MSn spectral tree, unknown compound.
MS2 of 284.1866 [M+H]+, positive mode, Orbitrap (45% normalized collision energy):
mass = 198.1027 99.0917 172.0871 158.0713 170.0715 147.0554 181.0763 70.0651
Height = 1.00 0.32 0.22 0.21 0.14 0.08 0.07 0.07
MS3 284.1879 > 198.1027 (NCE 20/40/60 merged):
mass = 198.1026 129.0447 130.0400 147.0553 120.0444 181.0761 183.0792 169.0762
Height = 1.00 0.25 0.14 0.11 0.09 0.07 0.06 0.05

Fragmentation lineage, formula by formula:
C16H22N5+ -(C4H10N2)-> C12H12N3+
Which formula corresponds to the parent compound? C16H21N5
Deduced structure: c1ccc2nc(N3CCC(N4CCNCC4)C3)cnc2c1
